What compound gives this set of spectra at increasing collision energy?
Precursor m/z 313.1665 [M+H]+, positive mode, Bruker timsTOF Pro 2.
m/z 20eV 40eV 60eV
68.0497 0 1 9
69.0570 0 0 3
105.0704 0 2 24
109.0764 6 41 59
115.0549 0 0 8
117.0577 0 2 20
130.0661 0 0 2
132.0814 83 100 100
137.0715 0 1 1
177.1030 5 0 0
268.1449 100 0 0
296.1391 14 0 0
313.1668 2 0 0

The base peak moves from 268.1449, C16H18N3O+, at the lowest energy to 132.0814, C9H10N+, at the highest.
Fragments	296.1391 C17H18N3O2+; 268.1449 C16H18N3O+; 132.0814 C9H10N+; 117.0577 C8H7N+; 109.0764 C6H9N2+; 105.0704 C8H9+
Formula	C17H20N4O2
Smiles	Cc1n[nH]c(C)c1CC(=O)N1CCc2ccccc2C1C(N)=O
